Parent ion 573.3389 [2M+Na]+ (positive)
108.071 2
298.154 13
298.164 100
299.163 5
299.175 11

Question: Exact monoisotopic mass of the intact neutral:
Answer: 275.1746
Question: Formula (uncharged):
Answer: C14H21N5O
Question: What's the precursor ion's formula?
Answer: C28H42N10NaO2+
Question: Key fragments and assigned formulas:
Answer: 298.164 C14H21N5NaO+
Question: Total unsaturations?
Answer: 7
Question: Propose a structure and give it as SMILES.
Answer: O=C(NC1CC1)N1CCCC(c2n[nH]c(C3CC3)n2)C1
Question: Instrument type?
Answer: Bruker timsTOF Pro 2
Question: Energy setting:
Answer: 40 eV
